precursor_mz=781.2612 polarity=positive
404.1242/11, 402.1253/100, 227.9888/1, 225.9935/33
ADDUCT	[2M+Na]+
FORMULA	C21H21N3O2S
SMILES	Cc1cccc(N2CCN(C(=O)c3ccc(-c4cccs4)[nH]c3=O)CC2)c1
INSTRUMENT	Bruker timsTOF Pro 2
COLLISION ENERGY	20/40/60 eV combined
CCS	284.4
